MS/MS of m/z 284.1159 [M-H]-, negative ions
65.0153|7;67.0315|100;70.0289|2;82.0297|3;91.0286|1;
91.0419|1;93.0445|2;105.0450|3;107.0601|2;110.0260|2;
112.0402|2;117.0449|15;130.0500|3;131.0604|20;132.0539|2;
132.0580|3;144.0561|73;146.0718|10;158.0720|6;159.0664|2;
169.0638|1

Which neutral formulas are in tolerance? C9H18F3N5S (-1.1 ppm), C14H15N5O2 (+2.1 ppm), C9H21FN3O4P (-7.7 ppm); 21 CHNOPSFCl formulas within 10 ppm
Neutral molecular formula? C14H15N5O2
Assign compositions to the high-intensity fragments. 144.0561 C8H6N3-, 131.0604 C8H7N2-, 67.0315 C3H3N2-
Assigned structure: c1ccn(-c2cc(CNC(=O)C3CCC(=O)N3)ccn2)n1
Which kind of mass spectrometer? Bruker timsTOF Pro 2
CE: 60 eV
Collision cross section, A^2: 171.8
